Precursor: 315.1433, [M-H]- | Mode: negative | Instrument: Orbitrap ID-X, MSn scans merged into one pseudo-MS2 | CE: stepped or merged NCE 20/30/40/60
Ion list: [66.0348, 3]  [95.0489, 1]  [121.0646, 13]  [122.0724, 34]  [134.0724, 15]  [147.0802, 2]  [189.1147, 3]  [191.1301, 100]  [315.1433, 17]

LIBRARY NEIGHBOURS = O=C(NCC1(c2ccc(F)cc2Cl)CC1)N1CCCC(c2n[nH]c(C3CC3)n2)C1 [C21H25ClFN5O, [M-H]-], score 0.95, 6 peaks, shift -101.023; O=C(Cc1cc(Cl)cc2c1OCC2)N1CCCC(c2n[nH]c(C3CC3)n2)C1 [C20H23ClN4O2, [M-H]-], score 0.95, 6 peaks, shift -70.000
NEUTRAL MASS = 316.1511
CANDIDATE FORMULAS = C14H27F3S2 (-0.2 ppm), C12H16N10O (-0.9 ppm), C14H19F3N4O (-1.6 ppm), C9H25FN6OS2 (-3.0 ppm), C16H23ClF2N2 (-3.8 ppm); 19 CHNOPSFCl formulas within 5 ppm
FORMULA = C14H19F3N4O
PRECURSOR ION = C14H18F3N4O-
GROUPS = amide, piperidine, trifluoromethyl
SMILES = O=C(CCC(F)(F)F)N1CCCC(c2n[nH]c(C3CC3)n2)C1
